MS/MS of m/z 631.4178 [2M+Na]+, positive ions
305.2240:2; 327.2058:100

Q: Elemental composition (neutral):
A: C18H28N2O2
Q: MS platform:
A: Bruker timsTOF Pro 2
Q: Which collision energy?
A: stepped 20/40/60 eV
Q: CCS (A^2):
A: 241.1
